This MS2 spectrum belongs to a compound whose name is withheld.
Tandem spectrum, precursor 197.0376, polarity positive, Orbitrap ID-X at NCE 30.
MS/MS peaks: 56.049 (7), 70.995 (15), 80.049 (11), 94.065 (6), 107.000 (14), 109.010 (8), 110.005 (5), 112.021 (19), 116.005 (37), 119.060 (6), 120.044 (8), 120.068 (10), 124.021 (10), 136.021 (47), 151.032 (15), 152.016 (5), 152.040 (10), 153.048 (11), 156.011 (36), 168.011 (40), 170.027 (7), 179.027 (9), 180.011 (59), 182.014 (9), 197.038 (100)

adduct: [M+H]+
neutral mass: 196.0306
precursor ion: C8H9N2O2S+
formula: C8H8N2O2S
smiles: Cc1nn(C)c2sc(C(=O)O)cc12
